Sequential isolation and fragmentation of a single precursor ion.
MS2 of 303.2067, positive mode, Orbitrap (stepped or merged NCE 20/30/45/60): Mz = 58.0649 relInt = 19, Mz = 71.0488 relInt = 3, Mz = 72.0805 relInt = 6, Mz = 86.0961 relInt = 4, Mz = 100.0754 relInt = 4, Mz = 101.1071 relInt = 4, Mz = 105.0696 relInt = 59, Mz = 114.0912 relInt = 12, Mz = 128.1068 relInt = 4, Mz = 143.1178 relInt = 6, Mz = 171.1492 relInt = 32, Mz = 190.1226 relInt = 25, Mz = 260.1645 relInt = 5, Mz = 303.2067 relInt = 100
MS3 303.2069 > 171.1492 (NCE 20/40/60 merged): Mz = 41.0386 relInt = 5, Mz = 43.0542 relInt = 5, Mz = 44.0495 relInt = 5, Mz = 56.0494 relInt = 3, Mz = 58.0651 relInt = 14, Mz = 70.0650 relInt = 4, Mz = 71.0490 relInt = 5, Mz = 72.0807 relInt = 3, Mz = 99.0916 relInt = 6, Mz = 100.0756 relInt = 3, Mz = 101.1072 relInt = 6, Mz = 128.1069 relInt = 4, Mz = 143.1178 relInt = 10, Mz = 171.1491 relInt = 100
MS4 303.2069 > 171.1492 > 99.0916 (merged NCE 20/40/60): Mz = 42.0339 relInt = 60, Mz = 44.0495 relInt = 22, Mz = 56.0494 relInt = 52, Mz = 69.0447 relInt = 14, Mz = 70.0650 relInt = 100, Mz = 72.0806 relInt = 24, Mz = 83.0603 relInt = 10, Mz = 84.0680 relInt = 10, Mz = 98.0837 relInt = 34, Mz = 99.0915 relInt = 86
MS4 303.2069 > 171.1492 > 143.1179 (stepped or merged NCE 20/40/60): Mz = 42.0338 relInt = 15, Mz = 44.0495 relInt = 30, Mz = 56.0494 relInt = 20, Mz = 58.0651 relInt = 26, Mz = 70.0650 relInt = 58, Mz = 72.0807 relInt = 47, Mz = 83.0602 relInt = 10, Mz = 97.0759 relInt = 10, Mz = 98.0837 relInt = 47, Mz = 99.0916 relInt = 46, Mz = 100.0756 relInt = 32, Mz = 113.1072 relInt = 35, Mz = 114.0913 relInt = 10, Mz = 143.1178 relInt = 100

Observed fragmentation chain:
C18H27N2O2+ -(C9H8O)-> C9H19N2O+ -(C4H8O)-> C5H11N2+
C18H27N2O2+ -(C9H8O)-> C9H19N2O+ -(C2H4)-> C7H15N2O+
1. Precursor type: [M+H]+
2. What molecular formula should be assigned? C18H26N2O2
3. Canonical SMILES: O1CCC(N2CCCN(C(=O)Cc3cccc(C)c3)CC2)C1
